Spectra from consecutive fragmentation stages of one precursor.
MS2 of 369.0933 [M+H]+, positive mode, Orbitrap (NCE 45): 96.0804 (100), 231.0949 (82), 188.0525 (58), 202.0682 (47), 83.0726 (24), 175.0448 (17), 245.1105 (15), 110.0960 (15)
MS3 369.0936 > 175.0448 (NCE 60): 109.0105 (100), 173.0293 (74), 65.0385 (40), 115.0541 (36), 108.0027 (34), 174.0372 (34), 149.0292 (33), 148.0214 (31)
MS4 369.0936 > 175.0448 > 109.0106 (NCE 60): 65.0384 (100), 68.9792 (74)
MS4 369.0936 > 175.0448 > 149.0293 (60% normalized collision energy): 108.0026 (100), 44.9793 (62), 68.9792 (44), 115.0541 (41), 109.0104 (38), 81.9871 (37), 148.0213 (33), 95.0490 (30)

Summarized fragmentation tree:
C16H21N2O4S2+ -(C6H12NO4S)-> C10H9NS+ -(C2H2)-> C8H7NS+
FORMULA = C16H20N2O4S2
SMILES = O=C(O)CS(=O)(=O)CCN1CCC(c2nc3ccccc3s2)CC1
